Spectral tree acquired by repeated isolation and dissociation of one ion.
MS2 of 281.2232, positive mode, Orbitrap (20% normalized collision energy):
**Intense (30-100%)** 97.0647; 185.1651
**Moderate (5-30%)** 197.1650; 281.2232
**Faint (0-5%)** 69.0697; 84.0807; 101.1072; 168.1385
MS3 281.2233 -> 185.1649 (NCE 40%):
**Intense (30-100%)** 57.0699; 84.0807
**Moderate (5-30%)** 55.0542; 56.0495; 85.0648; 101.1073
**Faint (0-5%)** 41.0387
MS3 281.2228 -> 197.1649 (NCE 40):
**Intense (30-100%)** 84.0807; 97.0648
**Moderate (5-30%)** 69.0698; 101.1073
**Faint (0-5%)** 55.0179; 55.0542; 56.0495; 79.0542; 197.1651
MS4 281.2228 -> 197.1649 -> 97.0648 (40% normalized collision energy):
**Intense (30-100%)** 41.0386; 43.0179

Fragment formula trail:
C16H29N2O2+ -(C6H8O)-> C10H21N2O+
C16H29N2O2+ -(C5H8O)-> C11H21N2O+ -(C5H12N2)-> C6H9O+
adduct: [M+H]+
formula: C16H28N2O2
smiles: CC(C)CC(=O)N1CCC(NC(=O)C2CC2(C)C)CC1
